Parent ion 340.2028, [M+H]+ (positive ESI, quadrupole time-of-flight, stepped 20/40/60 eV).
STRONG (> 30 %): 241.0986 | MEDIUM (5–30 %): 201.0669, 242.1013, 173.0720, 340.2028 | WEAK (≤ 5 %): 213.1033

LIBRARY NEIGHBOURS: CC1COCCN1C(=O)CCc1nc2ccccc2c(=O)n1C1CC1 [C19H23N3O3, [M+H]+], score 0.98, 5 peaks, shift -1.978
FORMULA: C20H25N3O2
FRAGMENTS: 241.0986 C14H13N2O2+; 201.0669 C11H9N2O2+; 173.0720 C10H9N2O+
SMILES: CCN(CC1CC1)C(=O)CCc1nc2ccccc2c(=O)n1C1CC1
